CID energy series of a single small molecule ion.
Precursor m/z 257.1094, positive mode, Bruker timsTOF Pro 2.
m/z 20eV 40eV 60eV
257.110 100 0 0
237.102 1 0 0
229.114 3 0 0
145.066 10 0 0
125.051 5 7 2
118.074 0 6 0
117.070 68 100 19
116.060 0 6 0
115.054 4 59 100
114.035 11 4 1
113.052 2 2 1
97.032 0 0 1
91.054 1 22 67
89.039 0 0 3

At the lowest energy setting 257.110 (C15H14FN2O+) is the base peak; at the highest, 115.054 (C9H7+) is.
1. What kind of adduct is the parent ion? [M+H]+
2. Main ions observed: 117.070 C9H9+; 115.054 C9H7+; 91.054 C7H7+
3. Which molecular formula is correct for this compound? C15H13FN2O
4. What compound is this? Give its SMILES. O=C(Nc1ccncc1F)C1(c2ccccc2)CC1
